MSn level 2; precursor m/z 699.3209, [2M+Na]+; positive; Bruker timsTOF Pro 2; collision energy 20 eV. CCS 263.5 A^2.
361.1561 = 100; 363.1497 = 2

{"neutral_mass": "338.1664", "formula": "C17H26N2O3S"}
